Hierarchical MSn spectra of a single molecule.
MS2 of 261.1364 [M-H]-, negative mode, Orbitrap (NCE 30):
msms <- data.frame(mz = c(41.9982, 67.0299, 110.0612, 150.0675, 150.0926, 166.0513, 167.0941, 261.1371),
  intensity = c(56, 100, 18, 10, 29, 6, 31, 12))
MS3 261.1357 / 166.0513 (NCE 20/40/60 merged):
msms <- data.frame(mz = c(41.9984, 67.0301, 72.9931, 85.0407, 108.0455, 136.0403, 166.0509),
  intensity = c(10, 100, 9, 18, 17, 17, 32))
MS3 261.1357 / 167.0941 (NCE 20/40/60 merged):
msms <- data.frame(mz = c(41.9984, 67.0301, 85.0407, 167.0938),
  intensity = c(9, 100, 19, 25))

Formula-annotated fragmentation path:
C13H17N4O2-, minus C6H6O gives C7H11N4O-
formula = C13H18N4O2
smiles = CC(Cn1cccn1)(NC(=O)C1CC=CC1)C(N)=O
